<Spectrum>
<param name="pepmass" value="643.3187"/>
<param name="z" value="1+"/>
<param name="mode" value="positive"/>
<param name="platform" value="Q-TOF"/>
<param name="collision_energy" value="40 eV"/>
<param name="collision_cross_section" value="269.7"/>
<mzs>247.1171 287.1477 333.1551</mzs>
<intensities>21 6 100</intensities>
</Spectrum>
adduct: [2M+Na]+
neutral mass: 310.1641
formula: C14H22N4O4
fragments: 287.1477 C13H20N4NaO2+
smiles: CCC(C(=O)O)N1CCN(CC(=O)Nc2cc(C)on2)CC1
